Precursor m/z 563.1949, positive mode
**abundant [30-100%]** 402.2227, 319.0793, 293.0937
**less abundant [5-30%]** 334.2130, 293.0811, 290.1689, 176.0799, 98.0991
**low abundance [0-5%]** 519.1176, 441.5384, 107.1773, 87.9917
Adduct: [2M+Na]+
Neutral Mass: 270.1038
Formula: C12H18N2O3S
Groups: amide, alcohol, morpholine
Smiles: Cc1cc(C(=O)N2CC(CO)OC(C)(C)C2)ns1
Instrument: Bruker timsTOF Pro 2
Collision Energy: 40 eV
